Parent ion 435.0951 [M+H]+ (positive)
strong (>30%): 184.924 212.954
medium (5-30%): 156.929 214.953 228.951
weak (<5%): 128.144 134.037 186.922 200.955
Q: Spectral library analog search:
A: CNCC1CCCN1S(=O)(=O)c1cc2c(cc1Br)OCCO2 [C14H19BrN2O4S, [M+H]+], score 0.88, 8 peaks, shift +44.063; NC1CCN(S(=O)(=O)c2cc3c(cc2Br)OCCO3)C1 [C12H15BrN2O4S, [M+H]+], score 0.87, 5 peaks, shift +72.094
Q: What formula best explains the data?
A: C17H27BrN2O4S
Q: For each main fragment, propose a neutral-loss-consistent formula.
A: 212.954 C8H6BrO2+, 184.924 C6H2BrO2+, 156.929 C5H2BrO+, 128.144 C8H18N+
Q: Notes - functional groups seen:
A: tertiary amine; sulfonamide; benzene ring; aryl bromide
Q: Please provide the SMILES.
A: c12cc(Br)c(S(=O)(=O)NCC(C(CC)CC)N(C)C)cc1OCCO2
Q: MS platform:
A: Bruker timsTOF Pro 2
Q: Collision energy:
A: 60 eV
Q: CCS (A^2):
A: 191.3
